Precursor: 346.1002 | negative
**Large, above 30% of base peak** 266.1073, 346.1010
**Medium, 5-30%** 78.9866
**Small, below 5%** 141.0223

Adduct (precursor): [M-H]-. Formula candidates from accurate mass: C14H22ClN3O3S (+1.3 ppm), C15H17F4N3S (-1.3 ppm), C15H15ClFN7 (+3.8 ppm), C10H20F2N3O6P (+4.9 ppm), C10H22ClN3O8 (-6.0 ppm); 83 CHNOPSFCl formulas within 10 ppm. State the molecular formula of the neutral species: C14H22ClN3O3S. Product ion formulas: 266.1073 C13H17ClN3O-; 141.0223 C6H6ClN2-; 78.9866 CH3O2S-. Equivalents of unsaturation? 5. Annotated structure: CCC(CC)(CNC(=O)c1[nH]nc(C2CC2)c1Cl)S(C)(=O)=O. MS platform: Bruker timsTOF Pro 2. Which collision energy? 20 eV. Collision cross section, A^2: 183.0.
